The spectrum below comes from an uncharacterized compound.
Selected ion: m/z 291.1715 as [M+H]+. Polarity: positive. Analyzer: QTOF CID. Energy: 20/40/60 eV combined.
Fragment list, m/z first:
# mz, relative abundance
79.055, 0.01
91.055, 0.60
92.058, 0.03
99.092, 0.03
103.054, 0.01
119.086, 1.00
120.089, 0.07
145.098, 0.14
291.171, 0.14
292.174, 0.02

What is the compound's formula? C16H22N2O3
What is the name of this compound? 2-[4-(2-methyl-2-phenylpropanoyl)piperazin-1-yl]acetic acid
Canonical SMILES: C1CN(C(=O)C(C)(C)c2ccccc2)CCN1CC(=O)O
